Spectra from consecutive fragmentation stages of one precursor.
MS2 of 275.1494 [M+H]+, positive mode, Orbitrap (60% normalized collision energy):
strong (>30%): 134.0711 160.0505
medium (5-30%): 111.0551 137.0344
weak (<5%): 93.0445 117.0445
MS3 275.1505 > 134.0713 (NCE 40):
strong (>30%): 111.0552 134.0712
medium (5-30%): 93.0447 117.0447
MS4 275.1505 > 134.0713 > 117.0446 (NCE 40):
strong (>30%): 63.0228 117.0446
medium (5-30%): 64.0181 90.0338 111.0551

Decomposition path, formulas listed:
C14H19N4O2+ -(C7H11NO2)-> C7H8N3+ -(H3N)-> C7H5N2+
formula: C14H18N4O2
smiles: CC1(NC(=O)Nc2ccn3ccnc3c2)CCCOC1
